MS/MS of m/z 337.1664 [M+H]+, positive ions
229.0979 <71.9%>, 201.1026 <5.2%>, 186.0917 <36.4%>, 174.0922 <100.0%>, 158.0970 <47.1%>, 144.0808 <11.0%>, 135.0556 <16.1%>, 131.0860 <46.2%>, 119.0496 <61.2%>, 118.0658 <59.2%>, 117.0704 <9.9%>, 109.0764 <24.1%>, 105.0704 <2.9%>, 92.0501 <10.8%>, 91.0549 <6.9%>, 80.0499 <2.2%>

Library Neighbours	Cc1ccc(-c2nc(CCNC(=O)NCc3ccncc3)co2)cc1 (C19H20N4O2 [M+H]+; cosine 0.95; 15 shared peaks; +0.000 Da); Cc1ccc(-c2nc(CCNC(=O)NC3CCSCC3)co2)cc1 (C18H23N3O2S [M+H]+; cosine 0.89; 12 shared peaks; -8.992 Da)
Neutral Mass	336.1586
Candidate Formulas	C19H20N4O2 (+1.5 ppm), C16H21FN4O3 (-1.9 ppm), C11H24N6O4S (+3.4 ppm), C16H24N4O2S (-8.5 ppm), C17H19F3N4 (+8.8 ppm); 44 CHNOPSFCl formulas within 10 ppm
Formula	C19H20N4O2
Fragments	229.0979 C13H13N2O2+; 174.0922 C11H12NO+; 118.0658 C8H8N+
Rdbe	12
Groups	urea, benzene ring, pyridine
Smiles	Cc1ccc(-c2nc(CCNC(=O)NCc3cccnc3)co2)cc1
Instrument	Bruker timsTOF Pro 2
Collision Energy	40 eV
Ccs	177.9
